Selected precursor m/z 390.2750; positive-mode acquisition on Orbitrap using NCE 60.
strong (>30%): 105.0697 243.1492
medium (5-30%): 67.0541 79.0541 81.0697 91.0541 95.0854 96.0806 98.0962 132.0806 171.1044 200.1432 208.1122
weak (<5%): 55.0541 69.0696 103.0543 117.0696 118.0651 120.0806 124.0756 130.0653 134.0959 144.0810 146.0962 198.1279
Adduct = [M+H]+
Neutral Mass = 389.2678
Precursor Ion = C22H36N3O3+
Fragments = 243.1492 C15H19N2O+; 200.1432 C14H18N+; 105.0697 C8H9+; 98.0962 C6H12N+; 96.0806 C6H10N+; 95.0854 C7H11+; 81.0697 C6H9+; 67.0541 C5H7+
Diagnostic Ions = 91.0541 = benzyl/tropylium
Formula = C22H35N3O3
Rdbe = 7
Groups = alcohol; tertiary amine; urea; benzene ring; piperidine
Smiles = CC1CC(CNC(=O)NCC2CCN(CC(O)c3ccccc3)CC2)CCO1
